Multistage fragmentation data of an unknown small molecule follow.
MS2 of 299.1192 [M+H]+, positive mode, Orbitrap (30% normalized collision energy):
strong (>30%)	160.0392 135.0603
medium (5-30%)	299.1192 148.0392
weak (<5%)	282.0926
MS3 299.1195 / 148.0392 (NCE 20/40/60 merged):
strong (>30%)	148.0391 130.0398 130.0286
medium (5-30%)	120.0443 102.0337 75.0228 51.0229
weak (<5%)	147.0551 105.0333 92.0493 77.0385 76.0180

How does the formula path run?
C17H16FN2O2+, minus C9H10FN gives C8H6NO2+
Question: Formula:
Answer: C17H15FN2O2
Question: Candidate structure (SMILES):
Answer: NC(Cc1cccc(F)c1)CN1C(=O)c2ccccc2C1=O
